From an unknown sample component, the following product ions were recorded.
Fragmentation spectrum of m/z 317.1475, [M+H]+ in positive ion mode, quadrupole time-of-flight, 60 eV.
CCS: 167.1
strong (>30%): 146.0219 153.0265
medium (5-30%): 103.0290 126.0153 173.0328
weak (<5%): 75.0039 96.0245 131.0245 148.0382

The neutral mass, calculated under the [M+H]+ assumption, is 317.1475 - 1.0073 = 316.1402 Da.
Elemental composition C15H19F3N2O2 (+1.1 ppm, RDBE 6), picked from 42 formulas within 10 ppm.
Fragment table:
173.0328 C7H4F3N2+, loss of C8H16O2
146.0219 C6H3F3N+, loss of C9H17NO2
126.0153 C6H2F2N+, loss of C9H18FNO2
103.0290 C6H3N2+, loss of C9H17F3O2
Cleaved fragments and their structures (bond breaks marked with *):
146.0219 *c1ncccc1C(F)(F)F
Everything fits O=C(NCCOC1CCCCC1)c1ncccc1C(F)(F)F, a C15H19F3N2O2 molecule.
Closely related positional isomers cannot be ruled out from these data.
